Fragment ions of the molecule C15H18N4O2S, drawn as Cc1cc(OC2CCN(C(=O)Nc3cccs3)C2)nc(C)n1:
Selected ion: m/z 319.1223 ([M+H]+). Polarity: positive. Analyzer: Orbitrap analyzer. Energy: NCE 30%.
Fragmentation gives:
70.065 539
96.044 101
125.071 999
162.974 52
180.984 46
195.059 192
